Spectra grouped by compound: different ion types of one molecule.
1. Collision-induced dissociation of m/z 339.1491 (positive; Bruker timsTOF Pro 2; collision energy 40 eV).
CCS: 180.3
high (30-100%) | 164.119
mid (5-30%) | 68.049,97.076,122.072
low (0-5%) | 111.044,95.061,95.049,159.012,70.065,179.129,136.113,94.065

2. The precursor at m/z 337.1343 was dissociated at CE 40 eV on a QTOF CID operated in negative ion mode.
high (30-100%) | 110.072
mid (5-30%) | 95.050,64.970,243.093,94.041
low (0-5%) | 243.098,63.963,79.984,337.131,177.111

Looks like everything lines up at 338.1418 from 339.1491 as [M+H]+, 338.1416 from 337.1343 as [M-H]- neutral.
{"formula": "C15H22N4O3S", "fragments": "from the [M-H]- precursor, 243.093 C9H15N4O2S-; 110.072 C5H8N3-; 95.050 C6H7O-; 94.041 C4H4N3-; 64.970 HO2S-", "smiles": "C1(NS(=O)(=O)c2cc(C)oc2C)CCCn2nc(C(C)C)nc21"}
